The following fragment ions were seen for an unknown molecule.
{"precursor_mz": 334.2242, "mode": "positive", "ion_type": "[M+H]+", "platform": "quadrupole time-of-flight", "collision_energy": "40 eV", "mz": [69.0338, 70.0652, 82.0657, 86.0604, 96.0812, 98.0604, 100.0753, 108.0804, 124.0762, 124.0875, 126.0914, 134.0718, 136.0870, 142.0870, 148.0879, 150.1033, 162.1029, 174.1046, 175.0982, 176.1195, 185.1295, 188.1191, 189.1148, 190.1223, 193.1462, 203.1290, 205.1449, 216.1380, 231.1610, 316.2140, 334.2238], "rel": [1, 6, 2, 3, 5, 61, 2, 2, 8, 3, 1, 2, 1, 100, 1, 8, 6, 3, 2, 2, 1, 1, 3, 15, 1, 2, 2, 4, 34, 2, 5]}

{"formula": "C17H27N5O2", "smiles": "C1CC(=O)N(CC(O)CN2CCN(c3cc(C4CC4)n[nH]3)CC2)C1"}
